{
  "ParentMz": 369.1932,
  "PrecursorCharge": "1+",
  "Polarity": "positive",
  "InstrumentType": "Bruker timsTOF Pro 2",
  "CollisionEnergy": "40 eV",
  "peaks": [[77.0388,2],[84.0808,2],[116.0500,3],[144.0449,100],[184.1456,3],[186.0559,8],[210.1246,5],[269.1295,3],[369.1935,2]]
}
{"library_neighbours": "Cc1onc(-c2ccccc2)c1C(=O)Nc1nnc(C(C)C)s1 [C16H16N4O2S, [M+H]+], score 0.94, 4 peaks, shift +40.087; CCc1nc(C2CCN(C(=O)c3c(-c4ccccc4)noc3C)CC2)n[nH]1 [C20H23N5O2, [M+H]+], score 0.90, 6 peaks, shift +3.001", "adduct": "[M+H]+", "neutral_mass": "368.1848", "formula": "C20H24N4O3", "fragments": "210.1246 C10H16N3O2+; 186.0559 C11H8NO2+; 184.1456 C9H18N3O+; 144.0449 C9H6NO+", "rdbe": "11", "groups": "amide, lactam, secondary amine, benzene ring, piperidine, piperazine", "smiles": "N1CCN(C2CCCN(C(=O)c3c(-c4ccccc4)noc3C)C2)C(=O)C1"}
